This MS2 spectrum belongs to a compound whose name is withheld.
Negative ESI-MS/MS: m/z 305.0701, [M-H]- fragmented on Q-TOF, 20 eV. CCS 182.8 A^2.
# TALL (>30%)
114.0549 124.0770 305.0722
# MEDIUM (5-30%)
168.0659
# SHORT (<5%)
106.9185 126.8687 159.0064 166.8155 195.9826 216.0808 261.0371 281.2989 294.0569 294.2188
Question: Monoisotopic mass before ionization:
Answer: 306.0771
Question: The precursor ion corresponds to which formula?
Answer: C15H14ClN2O3-
Question: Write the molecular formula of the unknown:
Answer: C15H15ClN2O3
Question: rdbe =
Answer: 9
Question: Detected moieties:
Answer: carboxylic acid; tertiary amine; benzene ring; pyrrolidine; aryl chloride
Question: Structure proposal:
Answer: O=C(O)C1CCCN1Cc1cc(-c2ccc(Cl)cc2)no1
